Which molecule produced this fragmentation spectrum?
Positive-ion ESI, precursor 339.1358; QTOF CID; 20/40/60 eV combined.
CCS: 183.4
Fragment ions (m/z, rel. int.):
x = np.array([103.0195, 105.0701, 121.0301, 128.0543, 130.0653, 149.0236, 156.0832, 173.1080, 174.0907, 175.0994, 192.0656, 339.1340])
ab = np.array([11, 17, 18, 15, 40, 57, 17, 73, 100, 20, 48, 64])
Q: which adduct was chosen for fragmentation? [M+H]+. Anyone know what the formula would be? C16H22N2O4S. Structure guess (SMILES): N1(C(=O)OCC)CCN(S(=O)(=O)c2ccc3c(c2)CCC3)CC1.
